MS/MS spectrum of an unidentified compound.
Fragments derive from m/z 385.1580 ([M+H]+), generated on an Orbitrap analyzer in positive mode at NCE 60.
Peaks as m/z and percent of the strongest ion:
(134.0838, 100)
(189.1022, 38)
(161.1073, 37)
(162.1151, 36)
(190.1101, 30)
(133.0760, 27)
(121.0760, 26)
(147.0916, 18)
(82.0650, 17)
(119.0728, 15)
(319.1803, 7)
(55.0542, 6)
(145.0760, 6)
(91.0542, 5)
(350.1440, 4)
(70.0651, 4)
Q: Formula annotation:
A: C21H24N2O3S
Q: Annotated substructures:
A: lactam, aniline nitrogen, sulfonamide, benzene ring
Q: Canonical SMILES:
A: O=C1CCCCN1c1cccc(NS(=O)(=O)c2ccc3c(c2)CCCC3)c1
